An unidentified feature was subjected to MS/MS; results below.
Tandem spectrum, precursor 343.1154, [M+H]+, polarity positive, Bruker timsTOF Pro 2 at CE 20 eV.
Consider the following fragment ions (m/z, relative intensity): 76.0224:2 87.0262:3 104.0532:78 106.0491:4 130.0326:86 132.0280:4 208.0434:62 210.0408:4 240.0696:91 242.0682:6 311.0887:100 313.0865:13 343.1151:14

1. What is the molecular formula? C15H22N2O3S2
2. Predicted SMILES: COC(=O)c1cc(C(C)(C)C)sc1NC(=O)N1CCSCC1
